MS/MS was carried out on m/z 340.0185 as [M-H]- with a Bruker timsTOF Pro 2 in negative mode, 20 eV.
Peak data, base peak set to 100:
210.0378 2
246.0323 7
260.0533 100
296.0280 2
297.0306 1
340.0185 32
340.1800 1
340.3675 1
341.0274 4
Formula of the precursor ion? C15H9ClF2NO4-
Interpret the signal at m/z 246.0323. C13H9ClNO2-
Precursor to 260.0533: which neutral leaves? CHClO2
Empirical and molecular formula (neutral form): C15H10ClF2NO4
Compute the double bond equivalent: 10
SMILES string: O=C(Nc1ccc(Cl)c(C(=O)O)c1)c1cccc(OC(F)F)c1
What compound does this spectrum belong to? 2-chloro-5-[3-(difluoromethoxy)benzamido]benzoic acid
